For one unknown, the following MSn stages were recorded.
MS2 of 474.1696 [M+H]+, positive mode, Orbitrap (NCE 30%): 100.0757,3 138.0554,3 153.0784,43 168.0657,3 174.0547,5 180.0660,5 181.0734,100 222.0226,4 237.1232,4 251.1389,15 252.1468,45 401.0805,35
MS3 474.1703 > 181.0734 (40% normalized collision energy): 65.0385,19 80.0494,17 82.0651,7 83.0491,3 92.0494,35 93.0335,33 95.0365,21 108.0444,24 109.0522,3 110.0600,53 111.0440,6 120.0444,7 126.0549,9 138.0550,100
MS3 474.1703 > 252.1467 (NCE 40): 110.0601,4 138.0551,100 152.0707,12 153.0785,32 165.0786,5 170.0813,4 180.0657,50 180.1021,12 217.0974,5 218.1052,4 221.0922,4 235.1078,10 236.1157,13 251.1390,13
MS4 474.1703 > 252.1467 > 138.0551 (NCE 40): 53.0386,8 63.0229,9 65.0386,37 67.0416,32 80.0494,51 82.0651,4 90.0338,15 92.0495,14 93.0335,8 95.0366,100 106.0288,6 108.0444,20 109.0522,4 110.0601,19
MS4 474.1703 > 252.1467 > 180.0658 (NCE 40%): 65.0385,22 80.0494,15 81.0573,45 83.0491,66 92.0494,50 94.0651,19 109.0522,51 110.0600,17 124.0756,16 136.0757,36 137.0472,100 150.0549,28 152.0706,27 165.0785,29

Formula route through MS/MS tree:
C23H28N3O6S+ -(C14H17N2O3S)-> C9H11NO3+
C23H28N3O6S+ -(C10H8NO3S)-> C13H20N2O3+ -(C4H10N)-> C9H10NO3+
FORMULA: C23H27N3O6S
SMILES: CCN(CC)C(=O)c1cc(NS(=O)(=O)c2ccc3[nH]c(=O)cc(C)c3c2)c(OC)c(OC)c1
